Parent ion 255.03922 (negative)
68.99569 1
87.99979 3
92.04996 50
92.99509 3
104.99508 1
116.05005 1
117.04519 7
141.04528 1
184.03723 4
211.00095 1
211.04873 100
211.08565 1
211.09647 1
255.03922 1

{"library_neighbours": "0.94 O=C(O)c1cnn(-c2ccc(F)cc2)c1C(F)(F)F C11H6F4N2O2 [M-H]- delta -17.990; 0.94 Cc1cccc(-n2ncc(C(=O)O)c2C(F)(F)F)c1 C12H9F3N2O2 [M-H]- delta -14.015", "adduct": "[M-H]-", "formula": "C11H7F3N2O2", "smiles": "O=C(O)c1cnn(-c2ccccc2)c1C(F)(F)F", "instrument": "Orbitrap ID-X", "collision_energy": "stepped or merged NCE 15/20/60"}
